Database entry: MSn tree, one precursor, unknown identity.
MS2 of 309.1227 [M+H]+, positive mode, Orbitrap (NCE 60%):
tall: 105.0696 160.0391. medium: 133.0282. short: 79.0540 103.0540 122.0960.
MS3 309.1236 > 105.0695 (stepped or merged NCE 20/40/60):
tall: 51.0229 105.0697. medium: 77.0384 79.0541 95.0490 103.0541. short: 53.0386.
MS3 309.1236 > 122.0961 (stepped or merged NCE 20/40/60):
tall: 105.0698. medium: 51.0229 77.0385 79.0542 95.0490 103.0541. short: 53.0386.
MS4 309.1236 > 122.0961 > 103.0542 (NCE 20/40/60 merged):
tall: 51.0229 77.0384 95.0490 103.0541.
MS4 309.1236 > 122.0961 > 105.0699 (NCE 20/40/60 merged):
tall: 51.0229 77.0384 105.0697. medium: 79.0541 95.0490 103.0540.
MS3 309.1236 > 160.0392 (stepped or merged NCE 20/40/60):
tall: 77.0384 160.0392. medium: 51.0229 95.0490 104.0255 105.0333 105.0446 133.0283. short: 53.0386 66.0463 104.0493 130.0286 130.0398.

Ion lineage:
C18H17N2O3+ -(C10H8N2O3)-> C8H9+
C18H17N2O3+ -(C10H5NO3)-> C8H12N+ -(H5N)-> C8H7+
C18H17N2O3+ -(C10H5NO3)-> C8H12N+ -(H3N)-> C8H9+
C18H17N2O3+ -(C9H11NO)-> C9H6NO2+
{"formula": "C18H16N2O3", "smiles": "O=C(CN1C(=O)c2ccccc2C1=O)NCCc1ccccc1"}
